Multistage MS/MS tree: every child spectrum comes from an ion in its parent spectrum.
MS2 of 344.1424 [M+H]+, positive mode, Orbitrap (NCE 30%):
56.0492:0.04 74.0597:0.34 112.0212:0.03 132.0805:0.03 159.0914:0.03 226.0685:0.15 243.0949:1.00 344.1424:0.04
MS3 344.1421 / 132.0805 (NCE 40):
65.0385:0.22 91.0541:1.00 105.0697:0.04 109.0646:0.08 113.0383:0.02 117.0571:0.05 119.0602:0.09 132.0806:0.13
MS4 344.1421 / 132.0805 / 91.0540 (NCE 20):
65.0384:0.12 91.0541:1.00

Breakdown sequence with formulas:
C18H22N3O2S+, minus C9H12N2O2S gives C9H10N+, minus C2H3N gives C7H7+
Formula: C18H21N3O2S
Smiles: Cc1ccc(C2=NN(C(=O)CNCCO)C(c3cccs3)C2)cc1
